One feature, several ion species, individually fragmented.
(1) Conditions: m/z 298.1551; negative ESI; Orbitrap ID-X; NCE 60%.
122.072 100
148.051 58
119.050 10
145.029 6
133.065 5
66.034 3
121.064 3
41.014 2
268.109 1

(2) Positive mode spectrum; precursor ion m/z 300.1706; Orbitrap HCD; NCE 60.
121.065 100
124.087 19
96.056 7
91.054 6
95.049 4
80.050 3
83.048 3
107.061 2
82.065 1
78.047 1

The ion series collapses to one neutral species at 299.1624 from 298.1551 as [M-H]-; 299.1633 from 300.1706 as [M+H]+.
Which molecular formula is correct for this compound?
C17H21N3O2
Peak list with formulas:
from the [M+H]+ precursor, 124.087 C6H10N3+; 121.065 C8H9O+; 96.056 C4H6N3+; 95.049 C6H7O+; 91.054 C7H7+
Can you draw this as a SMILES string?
COc1ccc(CC(C)C(=O)Nc2cc(C3CC3)[nH]n2)cc1
